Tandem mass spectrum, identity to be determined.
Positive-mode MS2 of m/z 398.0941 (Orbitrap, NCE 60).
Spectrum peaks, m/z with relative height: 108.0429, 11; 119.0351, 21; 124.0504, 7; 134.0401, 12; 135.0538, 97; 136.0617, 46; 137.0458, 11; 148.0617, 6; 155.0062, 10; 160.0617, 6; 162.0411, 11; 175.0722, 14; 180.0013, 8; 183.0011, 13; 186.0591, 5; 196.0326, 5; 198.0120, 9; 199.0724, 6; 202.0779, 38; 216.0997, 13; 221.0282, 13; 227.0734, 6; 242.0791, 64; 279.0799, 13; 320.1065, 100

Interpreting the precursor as [M+H]+ gives M = 398.0941 - 1.0073, i.e. 397.0868 Da.
Accurate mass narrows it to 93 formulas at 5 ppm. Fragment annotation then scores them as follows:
C15H14ClF2N7O2 +0.7 ppm, 100%
C14H14F2N7O3P +1.1 ppm, 100%
C18H13ClFN7O +3.5 ppm, 100%
Fragment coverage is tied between C18H13ClFN7O and C15H14ClF2N7O2; the assignment is C18H13ClFN7O (+3.5 ppm, RDBE 15).
Here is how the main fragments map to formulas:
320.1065 C16H11FN7+, loss of C2H3ClO
242.0791 C10H8N7O+, loss of C8H6ClF
221.0282 C11H7ClFN2+, loss of C7H7N5O
202.0779 C11H9FN3+, loss of C7H5ClN4O
119.0351 C5H3N4+, loss of C13H11ClFN3O
The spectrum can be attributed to TM-N1324, C18H13ClFN7O, Cc1nn(-c2ncnc3nc[nH]c23)c2c1C(c1ccc(F)cc1Cl)CC(=O)N2.
